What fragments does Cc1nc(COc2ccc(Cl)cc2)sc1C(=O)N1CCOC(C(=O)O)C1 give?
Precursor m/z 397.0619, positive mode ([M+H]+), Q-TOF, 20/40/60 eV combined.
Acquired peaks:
Peak m/z;Intensity;annotation
85.011;4;
111.014;3;C5H5NS+
112.022;61;C5H6NS+
130.050;5;C5H8NO3+
139.009;11;
140.017;39;C6H6NOS+
241.065;6;
266.005;8;C12H9ClNO2S+
269.060;100;
270.068;83;
397.063;73;C17H18ClN2O5S+
Ion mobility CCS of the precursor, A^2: 194.8
